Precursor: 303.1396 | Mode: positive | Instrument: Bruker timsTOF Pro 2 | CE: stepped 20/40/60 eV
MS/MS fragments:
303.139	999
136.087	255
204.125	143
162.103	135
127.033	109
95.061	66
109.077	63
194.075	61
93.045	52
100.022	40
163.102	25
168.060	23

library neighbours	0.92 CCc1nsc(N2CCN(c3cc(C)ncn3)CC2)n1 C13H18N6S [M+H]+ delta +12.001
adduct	[M+H]+
formula	C14H18N6S
fragments	162.103 C9H12N3+; 136.087 C7H10N3+; 127.033 C5H7N2S+
rdbe	9
groups	piperazine; pyrimidine
smiles	Cc1nccc(N2CCN(c3nc(C4CC4)ns3)CC2)n1
